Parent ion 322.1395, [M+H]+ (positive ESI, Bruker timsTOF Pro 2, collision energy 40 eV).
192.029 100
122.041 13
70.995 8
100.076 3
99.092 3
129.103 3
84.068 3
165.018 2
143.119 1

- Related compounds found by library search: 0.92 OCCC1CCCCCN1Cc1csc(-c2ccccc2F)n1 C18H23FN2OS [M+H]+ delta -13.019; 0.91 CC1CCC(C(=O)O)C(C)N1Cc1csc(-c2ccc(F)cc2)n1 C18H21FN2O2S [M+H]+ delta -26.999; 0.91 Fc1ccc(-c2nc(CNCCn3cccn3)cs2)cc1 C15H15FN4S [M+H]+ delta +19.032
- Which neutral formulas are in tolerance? C16H20FN3OS (+3.5 ppm), C14H22F2NO3P (+5.3 ppm), C19H19N3S (+7.0 ppm), C11H23N5O2S2 (+9.1 ppm), C15H28ClNS2 (-9.2 ppm); 40 CHNOPSFCl formulas within 10 ppm
- Chemical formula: C16H20FN3OS
- Formula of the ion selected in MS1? C16H21FN3OS+
- Which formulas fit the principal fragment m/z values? 192.029 C10H7FNS+, 129.103 C6H13N2O+, 100.076 C5H10NO+, 99.092 C5H11N2+
- Which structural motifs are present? alcohol; tertiary amine; benzene ring; piperazine; thiazole; aryl fluoride
- 2D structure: OCCN1CCN(Cc2csc(-c3ccccc3F)n2)CC1
- Structure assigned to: 2-(4-{[2-(2-fluorophenyl)-1,3-thiazol-4-yl]methyl}piperazin-1-yl)ethan-1-ol
